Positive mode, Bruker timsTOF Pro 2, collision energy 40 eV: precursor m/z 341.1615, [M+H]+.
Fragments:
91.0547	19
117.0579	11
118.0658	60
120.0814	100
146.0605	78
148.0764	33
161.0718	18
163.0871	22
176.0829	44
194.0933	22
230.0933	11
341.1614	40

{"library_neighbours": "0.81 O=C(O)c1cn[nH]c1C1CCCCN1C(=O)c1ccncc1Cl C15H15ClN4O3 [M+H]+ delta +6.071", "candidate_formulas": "C18H20N4O3 (+2.0 ppm), C15H24ClF3N2O (+3.8 ppm), C14H26ClFN2O4 (-6.7 ppm), C8H21ClF4N8 (+8.3 ppm); 50 CHNOPSFCl formulas within 10 ppm", "formula": "C18H20N4O3", "smiles": "O=C(O)c1cn[nH]c1C1CCCCN1C(=O)c1ccnc(C2CC2)c1"}
